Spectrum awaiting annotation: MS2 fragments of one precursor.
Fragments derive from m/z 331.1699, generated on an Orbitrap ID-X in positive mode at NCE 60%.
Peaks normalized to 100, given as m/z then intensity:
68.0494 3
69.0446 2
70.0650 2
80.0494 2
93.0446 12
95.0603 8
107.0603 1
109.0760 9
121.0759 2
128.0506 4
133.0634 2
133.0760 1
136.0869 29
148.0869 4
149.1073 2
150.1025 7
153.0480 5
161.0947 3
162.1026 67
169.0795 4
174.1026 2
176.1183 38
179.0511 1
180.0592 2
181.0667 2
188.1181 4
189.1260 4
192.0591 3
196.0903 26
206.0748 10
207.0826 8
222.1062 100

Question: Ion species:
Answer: [M+H]+
Question: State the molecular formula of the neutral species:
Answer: C16H22N6S
Question: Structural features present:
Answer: thioether; piperazine; pyrimidine
Question: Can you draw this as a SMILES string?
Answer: CCc1cc(N2CCN(c3ccnc(C)n3)CC2)nc(SC)n1
